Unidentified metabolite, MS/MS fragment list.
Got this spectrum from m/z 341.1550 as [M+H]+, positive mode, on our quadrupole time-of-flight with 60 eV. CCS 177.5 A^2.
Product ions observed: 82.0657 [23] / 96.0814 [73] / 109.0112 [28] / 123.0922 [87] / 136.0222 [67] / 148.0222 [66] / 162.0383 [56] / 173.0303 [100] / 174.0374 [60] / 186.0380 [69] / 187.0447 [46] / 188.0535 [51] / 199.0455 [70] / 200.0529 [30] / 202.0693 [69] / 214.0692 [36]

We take [M+H]+, so the intact neutral weighs 341.1550 - 1.0073 = 340.1477 Da.
How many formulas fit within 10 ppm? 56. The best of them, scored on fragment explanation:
C14H21FN6OS -1.3 ppm, 100%
C11H19F3N6O3 +1.9 ppm, 87%
C17H20N6S +2.1 ppm, 100%
C16H25ClN4S -3.3 ppm, 78%
C16H24N2O4S +6.0 ppm, 78%
Coverage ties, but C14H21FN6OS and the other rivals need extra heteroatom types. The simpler C17H20N6S is right (+2.1 ppm; RDBE 11).
Fragment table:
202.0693 C12H12NS+, loss of C5H9N5
199.0455 C12H9NS+, loss of C5H12N5
186.0380 C11H8NS+, loss of C6H13N5
173.0303 C10H7NS+, loss of C7H14N5
148.0222 C8H6NS+, loss of C9H15N5
136.0222 C7H6NS+, loss of C10H15N5
96.0814 C6H10N+, loss of C11H11N5S
Give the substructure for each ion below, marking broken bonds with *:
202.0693 *CCCCC(*)c1nc2ccccc2s1
186.0380 *CCCC(*)c1nc2ccccc2s1
173.0303 *CCC(*)c1nc2ccccc2s1
148.0222 *C(*)c1nc2ccccc2s1
The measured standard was 2-{1-[(1-cyclopropyl-1H-1,2,3,4-tetrazol-5-yl)methyl]piperidin-2-yl}-1,3-benzothiazole (C17H20N6S), SMILES c1ccc2sc(C3CCCCN3Cc3nnnn3C3CC3)nc2c1.
Some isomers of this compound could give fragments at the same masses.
